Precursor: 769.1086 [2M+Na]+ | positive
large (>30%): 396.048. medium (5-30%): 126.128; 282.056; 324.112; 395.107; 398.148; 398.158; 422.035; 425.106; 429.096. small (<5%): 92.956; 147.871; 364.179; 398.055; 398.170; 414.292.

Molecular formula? C16H14F3NO4S. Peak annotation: 282.056 C14H13NNaO2S+. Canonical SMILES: c1(CC(F)(F)F)ccc(S(=O)(=O)NCc2cccc3c2OCO3)cc1. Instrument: Bruker timsTOF Pro 2. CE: 40 eV. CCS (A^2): 256.5.
